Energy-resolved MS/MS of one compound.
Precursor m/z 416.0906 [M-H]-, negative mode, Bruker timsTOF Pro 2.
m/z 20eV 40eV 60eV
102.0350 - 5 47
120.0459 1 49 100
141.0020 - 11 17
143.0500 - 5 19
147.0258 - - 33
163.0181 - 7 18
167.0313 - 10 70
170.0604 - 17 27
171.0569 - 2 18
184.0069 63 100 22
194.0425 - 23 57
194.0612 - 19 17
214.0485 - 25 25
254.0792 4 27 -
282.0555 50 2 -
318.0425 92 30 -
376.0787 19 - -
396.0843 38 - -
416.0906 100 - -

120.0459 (C7H6NO-) becomes the base peak at high energy, while 416.0906 (C17H17F3N3O4S-) holds that role at low energy.
fragments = 396.0843 C17H16F2N3O4S-, 376.0787 C17H15FN3O4S-, 318.0425 C13H11F3NO3S-, 282.0555 C11H12N3O4S-, 214.0485 C10H7F3NO-, 194.0425 C10H6F2NO-, 184.0069 C7H6NO3S-, 163.0181 C4H7N2O3S-
formula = C17H18F3N3O4S
smiles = C#CCC(CC(F)(F)F)NC(=O)c1cccc(S(=O)(=O)N2CCNC(=O)C2)c1
